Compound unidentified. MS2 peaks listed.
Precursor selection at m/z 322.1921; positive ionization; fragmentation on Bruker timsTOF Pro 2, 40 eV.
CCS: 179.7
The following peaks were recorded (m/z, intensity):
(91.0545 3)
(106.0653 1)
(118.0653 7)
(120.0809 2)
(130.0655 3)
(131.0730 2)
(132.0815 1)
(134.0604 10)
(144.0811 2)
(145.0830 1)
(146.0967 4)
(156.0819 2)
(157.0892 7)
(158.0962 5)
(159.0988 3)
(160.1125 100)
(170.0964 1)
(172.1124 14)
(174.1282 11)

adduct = [M+H]+
neutral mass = 321.1841
precursor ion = C20H24N3O+
formula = C20H23N3O
rdbe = 11
groups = amide; tertiary amine; aniline nitrogen; benzene ring; pyrrolidine
smiles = NC(=O)c1cccc(CN2Cc3ccccc3N3CCCC3C2)c1
